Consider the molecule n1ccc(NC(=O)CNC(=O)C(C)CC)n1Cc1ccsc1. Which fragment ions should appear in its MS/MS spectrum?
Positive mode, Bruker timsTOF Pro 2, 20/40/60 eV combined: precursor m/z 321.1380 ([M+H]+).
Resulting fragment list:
S (over 30%)	97.0113 [C5H5S+] 180.0599 [C8H10N3S+]
M (5 to 30%)	96.0564 [C4H6N3+]
W (up to 5%)	321.1384 [C15H21N4O2S+] 237.0814 [C10H13N4OS+] 238.0892
CCS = 177.2
